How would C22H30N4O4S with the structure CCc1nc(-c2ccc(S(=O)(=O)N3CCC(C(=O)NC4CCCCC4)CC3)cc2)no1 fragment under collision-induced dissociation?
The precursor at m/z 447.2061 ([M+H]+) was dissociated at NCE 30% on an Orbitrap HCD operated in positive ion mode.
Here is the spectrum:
high [30-100%]: 100.1117 [C6H14N+]	266.0593 [C11H12N3O3S+]	320.1060 [C15H18N3O3S+]	348.1008 [C16H18N3O4S+]
mid [5-30%]: 237.0328 [C10H9N2O3S+]	447.2052 [C22H31N4O4S+]
low [0-5%]: 82.0648 [C5H8N+]	83.0852 [C6H11+]	91.0538	201.0765
